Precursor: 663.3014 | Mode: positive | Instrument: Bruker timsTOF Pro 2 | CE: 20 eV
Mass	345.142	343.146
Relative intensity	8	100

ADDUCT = [2M+Na]+
FORMULA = C17H24N2O2S
